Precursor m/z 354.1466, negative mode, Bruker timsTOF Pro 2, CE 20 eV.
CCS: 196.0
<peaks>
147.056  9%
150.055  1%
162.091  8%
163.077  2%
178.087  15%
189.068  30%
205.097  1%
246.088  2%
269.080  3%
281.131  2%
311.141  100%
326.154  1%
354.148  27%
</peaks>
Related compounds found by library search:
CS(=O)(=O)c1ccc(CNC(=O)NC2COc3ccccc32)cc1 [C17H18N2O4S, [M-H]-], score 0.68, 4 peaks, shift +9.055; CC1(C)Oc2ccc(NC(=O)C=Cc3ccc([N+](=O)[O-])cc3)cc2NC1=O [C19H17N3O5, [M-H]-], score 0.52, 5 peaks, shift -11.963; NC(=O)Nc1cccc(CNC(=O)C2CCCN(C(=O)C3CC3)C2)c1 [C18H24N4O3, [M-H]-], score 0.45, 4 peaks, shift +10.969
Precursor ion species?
[M-H]-
What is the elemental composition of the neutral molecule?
C19H21N3O4
So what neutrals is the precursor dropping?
CHNO (isocyanic acid) to 311.141
Which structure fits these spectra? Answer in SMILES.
C#CC(NC(=O)Cc1nnc(-c2ccccc2OC)o1)C1CCOCC1
